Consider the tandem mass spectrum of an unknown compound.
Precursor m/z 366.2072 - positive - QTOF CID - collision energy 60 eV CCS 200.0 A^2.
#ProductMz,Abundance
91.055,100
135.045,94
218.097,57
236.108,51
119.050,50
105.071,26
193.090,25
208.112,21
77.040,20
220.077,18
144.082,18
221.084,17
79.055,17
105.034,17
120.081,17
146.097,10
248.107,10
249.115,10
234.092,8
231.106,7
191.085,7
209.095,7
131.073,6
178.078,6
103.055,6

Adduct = [M+H]+
Precursor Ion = C23H28NO3+
Formula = C23H27NO3
Groups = amide, benzene ring
Smiles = O(Cc1ccccc1C(=O)N1CCCc2ccc(C)cc21)C1CCOCC1
